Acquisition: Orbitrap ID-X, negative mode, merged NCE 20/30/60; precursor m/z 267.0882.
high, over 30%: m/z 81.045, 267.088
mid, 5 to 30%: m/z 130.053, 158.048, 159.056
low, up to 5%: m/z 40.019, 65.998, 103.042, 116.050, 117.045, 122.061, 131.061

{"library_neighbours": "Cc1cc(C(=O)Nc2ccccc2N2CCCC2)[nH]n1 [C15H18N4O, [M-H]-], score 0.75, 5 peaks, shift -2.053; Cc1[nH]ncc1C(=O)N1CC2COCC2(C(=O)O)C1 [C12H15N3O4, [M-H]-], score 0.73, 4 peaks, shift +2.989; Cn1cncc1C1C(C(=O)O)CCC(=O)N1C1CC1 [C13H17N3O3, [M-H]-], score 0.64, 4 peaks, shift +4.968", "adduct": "[M-H]-", "formula": "C14H12N4O2", "fragments": "159.056 C9H7N2O-, 158.048 C9H6N2O-, 81.045 C4H5N2-", "groups": "amide; benzene ring; pyrazole", "smiles": "c1(C)[nH]ncc1C(=O)Nc1cccc(-c2cnco2)c1"}
